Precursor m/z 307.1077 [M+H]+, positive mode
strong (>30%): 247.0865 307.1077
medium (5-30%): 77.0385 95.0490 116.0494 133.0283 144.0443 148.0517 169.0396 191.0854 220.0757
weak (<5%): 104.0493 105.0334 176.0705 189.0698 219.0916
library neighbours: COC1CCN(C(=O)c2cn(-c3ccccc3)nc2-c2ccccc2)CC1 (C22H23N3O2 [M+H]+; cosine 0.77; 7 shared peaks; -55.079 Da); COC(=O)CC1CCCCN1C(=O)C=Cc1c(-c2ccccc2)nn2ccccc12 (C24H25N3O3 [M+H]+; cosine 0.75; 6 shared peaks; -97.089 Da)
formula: C18H14N2O3
fragments: 247.0865 C16H11N2O+; 219.0916 C15H11N2+; 169.0396 C10H5N2O+; 77.0385 C6H5+
diagnostic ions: 77.0385 = phenyl
smiles: n1(CC(=O)OC)nc(-c2ccccc2)c2oc3ccccc3c21
name: methyl (3-phenyl-1H-[1]benzofuro[3,2-c]pyrazol-1-yl)acetate
instrument: Orbitrap ID-X, MSn scans merged into one pseudo-MS2
collision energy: NCE 20/40/45/60 merged
